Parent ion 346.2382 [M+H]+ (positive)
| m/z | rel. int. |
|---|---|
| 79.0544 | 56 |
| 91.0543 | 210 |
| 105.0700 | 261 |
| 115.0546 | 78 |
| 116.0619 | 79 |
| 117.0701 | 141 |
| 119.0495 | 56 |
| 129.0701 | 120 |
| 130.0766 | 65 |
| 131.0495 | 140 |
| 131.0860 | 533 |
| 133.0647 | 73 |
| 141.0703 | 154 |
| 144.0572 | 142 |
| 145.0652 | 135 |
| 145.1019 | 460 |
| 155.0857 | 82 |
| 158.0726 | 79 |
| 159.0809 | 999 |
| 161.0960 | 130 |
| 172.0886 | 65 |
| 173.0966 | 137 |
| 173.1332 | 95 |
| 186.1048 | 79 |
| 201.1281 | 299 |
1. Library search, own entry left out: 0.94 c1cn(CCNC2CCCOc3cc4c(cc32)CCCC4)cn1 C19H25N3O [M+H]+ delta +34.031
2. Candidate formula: C21H31NO3
3. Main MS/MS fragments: 201.1281 C14H17O+; 159.0809 C11H11O+; 145.1019 C11H13+; 144.0572 C10H8O+; 141.0703 C11H9+; 131.0860 C10H11+; 105.0700 C8H9+; 91.0543 C7H7+
4. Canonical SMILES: C1CCCc2cc3c(cc21)OCCCC3NCC(CO)C1CCOC1
5. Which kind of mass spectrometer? Bruker timsTOF Pro 2
6. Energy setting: 60 eV
7. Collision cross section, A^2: 186.0
